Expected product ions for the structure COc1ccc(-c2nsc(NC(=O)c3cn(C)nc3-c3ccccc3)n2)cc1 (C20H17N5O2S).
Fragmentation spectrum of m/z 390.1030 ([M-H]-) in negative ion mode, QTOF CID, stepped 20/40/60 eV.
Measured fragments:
above 30% of base peak | 390.104; 225.079
5-30% | 182.073; 139.042; 157.077
below 5% | 375.080; 257.050
